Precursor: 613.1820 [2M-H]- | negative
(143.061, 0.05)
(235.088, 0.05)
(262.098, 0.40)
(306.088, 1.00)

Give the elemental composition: C17H13N3O3. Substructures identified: carboxylic acid, amide, benzene ring, pyrazole. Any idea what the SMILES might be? O=C(O)c1cccc(NC(=O)c2cccc(-n3cccn3)c2)c1. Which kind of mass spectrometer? Bruker timsTOF Pro 2. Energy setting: 40 eV. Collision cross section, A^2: 243.7.
